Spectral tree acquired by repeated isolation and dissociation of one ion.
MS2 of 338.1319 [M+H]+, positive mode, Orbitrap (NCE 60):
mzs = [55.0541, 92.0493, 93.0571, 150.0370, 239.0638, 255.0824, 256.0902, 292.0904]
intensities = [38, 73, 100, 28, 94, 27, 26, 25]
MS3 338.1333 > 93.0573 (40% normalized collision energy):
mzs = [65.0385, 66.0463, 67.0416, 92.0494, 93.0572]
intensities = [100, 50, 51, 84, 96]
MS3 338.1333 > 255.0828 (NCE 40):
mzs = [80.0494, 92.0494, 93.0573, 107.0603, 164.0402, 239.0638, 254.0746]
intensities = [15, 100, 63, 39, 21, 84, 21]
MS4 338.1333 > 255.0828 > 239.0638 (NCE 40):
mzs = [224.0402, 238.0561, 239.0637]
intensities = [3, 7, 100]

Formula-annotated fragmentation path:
C19H20N3OS+ -(C13H13N2OS)-> C6H7N+
1. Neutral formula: C19H19N3OS
2. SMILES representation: O=C(C1CCC1)N(Cc1cccnc1)c1nc2c(C)cccc2s1
